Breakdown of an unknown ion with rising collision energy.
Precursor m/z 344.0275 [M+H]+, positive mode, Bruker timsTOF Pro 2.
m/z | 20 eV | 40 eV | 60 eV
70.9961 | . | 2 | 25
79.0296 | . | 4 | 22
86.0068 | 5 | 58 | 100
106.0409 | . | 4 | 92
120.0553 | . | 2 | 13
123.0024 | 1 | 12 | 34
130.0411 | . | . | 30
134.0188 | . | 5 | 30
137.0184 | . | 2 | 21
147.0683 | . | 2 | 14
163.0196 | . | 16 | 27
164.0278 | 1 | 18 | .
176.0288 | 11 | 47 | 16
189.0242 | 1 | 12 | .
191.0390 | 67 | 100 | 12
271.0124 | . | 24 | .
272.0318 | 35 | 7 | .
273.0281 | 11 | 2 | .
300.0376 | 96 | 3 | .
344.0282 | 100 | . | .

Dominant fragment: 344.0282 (C14H10N5O2S2+) at low energy, 86.0068 (C3H4NS+) at high energy.
formula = C14H9N5O2S2
smiles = O=c1oc(-c2cccs2)nn1Cc1csc(-c2ncccn2)n1
